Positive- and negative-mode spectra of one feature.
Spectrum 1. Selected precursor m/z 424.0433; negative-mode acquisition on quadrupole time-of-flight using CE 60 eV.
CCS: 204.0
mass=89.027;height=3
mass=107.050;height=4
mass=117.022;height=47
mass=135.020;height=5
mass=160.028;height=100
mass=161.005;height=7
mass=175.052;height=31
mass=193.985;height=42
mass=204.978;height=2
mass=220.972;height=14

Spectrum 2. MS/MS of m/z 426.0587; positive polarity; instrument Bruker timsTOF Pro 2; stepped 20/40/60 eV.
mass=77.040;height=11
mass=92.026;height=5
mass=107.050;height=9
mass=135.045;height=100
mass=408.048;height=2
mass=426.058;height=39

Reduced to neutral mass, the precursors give 425.0506 from 424.0433 as [M-H]-, 425.0514 from 426.0587 as [M+H]+.
formula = C20H15N3O4S2
fragments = from the [M+H]+ precursor, 135.045 C8H7O2+; 107.050 C7H7O+; 77.040 C6H5+
smiles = COc1ccc(C(=O)Nc2nc(-c3cccs3)c(NC(=O)c3ccco3)s2)cc1
